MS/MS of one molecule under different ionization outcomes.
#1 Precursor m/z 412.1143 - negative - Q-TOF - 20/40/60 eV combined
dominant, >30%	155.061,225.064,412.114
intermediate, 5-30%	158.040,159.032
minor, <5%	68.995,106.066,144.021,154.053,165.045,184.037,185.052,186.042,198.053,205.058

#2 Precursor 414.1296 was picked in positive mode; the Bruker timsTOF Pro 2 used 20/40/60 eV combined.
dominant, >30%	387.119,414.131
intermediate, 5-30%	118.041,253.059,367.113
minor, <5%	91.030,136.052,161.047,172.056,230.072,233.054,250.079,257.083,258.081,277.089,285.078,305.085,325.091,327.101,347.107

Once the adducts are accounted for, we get 413.1216 from 412.1143 as [M-H]-; 413.1223 from 414.1296 as [M+H]+.
Identify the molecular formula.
C19H14F3N7O
Which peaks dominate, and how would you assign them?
from the [M-H]- precursor, 225.064 C11H8F3N2-; 186.042 C8H4N5O-; 155.061 C10H7N2-
Molecular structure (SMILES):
Cc1ccccc1-n1ncc(C(=O)Nc2ccc(-n3cncn3)nc2)c1C(F)(F)F
What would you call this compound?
1-(2-methylphenyl)-N-[6-(1H-1,2,4-triazol-1-yl)pyridin-3-yl]-5-(trifluoromethyl)-1H-pyrazole-4-carboxamide
